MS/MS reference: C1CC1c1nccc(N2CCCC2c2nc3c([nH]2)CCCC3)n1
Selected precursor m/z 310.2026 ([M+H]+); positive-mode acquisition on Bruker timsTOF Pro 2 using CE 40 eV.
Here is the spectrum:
>30%: m/z 175.1237 [C11H15N2+]
5-30%: m/z 136.0879 [C7H10N3+] 147.0923 [C9H11N2+] 188.1189 [C11H14N3+]
<5%: m/z 119.0610 [C7H7N2+] 160.0996 [C10H12N2+]
